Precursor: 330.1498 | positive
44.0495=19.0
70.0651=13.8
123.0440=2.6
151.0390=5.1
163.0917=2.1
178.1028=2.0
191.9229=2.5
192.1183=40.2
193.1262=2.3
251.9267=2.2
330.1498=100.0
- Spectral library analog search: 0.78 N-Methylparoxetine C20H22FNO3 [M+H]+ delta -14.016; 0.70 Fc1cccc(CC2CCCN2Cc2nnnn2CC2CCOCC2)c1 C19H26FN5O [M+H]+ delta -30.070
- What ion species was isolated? [M+H]+
- exact_mass_neutral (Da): 329.1427
- What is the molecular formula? C19H20FNO3
- Peak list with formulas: 192.1183 C12H15FN+; 70.0651 C4H8N+; 44.0495 C2H6N+
- Single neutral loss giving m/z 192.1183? C7H6O3
- Rings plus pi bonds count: 10
- Class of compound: Phenylpiperidines
- Give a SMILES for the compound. Fc1ccc(C2CCNCC2COc2ccc3c(c2)OCO3)cc1
- What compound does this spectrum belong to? paroxetine
- Instrument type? Orbitrap ID-X
- CE: NCE 20%
